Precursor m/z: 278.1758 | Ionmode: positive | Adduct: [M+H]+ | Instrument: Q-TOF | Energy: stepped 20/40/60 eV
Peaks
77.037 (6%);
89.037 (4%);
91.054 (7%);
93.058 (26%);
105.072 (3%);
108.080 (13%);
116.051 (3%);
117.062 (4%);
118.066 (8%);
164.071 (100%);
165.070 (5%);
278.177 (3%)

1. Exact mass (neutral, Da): 277.1678
2. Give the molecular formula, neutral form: C16H23NO3
3. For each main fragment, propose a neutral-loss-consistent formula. 164.071 C9H10NO2+, 118.066 C8H8N+, 108.080 C7H10N+, 93.058 C6H7N+, 91.054 C7H7+
4. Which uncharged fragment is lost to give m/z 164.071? C7H14O
5. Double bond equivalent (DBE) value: 6
6. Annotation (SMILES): CC1CCCC(OCc2cccc(NC(=O)CO)c2)C1
